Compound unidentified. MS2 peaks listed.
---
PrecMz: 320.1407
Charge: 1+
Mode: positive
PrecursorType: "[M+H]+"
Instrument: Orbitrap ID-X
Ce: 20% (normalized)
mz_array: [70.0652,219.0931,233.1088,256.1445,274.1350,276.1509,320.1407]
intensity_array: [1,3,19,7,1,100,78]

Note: [M+H]+ assumed; M = 320.1407 - 1.0073 = 319.1334 Da.
22 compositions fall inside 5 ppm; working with C16H18FN3O3 (+0.6 ppm; RDBE 9).
Fragment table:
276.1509 C15H19FN3O+, loss of carbon dioxide (CO2)
256.1445 C15H18N3O+, loss of CHFO2
233.1088 C13H14FN2O+, loss of C3H5NO2
219.0931 C12H12FN2O+, loss of C4H7NO2
State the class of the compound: Quinolines and derivatives / Quinoline carboxylic acids
Answer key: norfloxacin (C16H18FN3O3); SMILES CCn1cc(C(=O)O)c(=O)c2cc(F)c(N3CCNCC3)cc21
